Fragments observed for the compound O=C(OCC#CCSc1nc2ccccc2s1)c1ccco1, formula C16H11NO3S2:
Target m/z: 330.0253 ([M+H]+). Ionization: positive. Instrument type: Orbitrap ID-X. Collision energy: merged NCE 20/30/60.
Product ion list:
faint: 65.0384,82.9948 [C4H3S+],91.0540,113.0232 [C5H5O3+],115.0541,136.0215 [C7H6NS+],142.0650,165.9779 [C7H4NS2+]
moderate: 109.0105,167.9935 [C7H6NS2+],173.0294,174.0371,185.0293,186.0371,330.0249 [C16H12NO3S2+]
intense: 95.0126 [C5H3O2+],163.0387 [C9H7O3+],218.0092 [C11H8NS2+]
